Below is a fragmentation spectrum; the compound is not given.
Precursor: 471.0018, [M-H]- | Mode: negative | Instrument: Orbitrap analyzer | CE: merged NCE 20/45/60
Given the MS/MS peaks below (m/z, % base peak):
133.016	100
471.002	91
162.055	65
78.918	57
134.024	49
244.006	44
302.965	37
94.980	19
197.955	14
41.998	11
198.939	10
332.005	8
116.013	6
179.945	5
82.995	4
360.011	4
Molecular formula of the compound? C21H17BrN2O4S. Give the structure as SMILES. CCOc1cc(C=NNC(=O)c2ccc(Br)cc2)ccc1OC(=O)c1cccs1.
